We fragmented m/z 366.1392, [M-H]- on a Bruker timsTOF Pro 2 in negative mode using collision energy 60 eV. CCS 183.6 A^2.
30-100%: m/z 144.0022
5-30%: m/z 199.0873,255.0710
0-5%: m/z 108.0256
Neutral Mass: 367.1463
Precursor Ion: C18H22ClFN3O2-
Fragments: 255.0710 C12H13ClFN2O-, 199.0873 C12H11N2O-, 144.0022 C6H4ClFN-
Formula: C18H23ClFN3O2
Rdbe: 8
Groups: amide, urea, benzene ring, piperidine, aryl fluoride, aryl chloride
Smiles: O=C(Nc1ccc(F)c(Cl)c1)C1CCCN(C(=O)NC2CCCC2)C1
